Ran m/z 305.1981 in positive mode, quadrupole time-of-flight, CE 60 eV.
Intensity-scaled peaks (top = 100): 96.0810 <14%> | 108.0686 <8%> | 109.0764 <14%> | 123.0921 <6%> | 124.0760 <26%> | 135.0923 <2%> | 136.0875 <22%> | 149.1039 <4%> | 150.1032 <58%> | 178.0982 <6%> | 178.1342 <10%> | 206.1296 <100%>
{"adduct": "[M+H]+", "formula": "C16H24N4O2", "smiles": "Cc1cc(N2CCCC(O)(C(=O)N3CCCC3)C2)nc(C)n1"}
